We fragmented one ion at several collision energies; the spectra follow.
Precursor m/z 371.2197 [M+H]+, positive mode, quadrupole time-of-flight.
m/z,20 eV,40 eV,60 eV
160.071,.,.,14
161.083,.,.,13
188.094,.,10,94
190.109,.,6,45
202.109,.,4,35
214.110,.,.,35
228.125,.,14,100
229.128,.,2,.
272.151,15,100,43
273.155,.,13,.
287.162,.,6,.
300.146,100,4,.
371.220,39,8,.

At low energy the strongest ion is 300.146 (C15H18N5O2+), but at high energy 228.125 (C12H14N5+) outgrows it.
{"fragments": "300.146 C15H18N5O2+, 272.151 C14H18N5O+, 228.125 C12H14N5+, 214.110 C11H12N5+, 202.109 C10H12N5+, 190.109 C9H12N5+, 188.094 C9H10N5+, 161.083 C8H9N4+", "formula": "C19H26N6O2", "name": "2-[(9-cyclopropyl-9H-purin-6-yl)[(oxolan-2-yl)methyl]amino]-1-(pyrrolidin-1-yl)ethan-1-one", "smiles": "O=C(CN(CC1CCCO1)c1ncnc2c1ncn2C1CC1)N1CCCC1"}
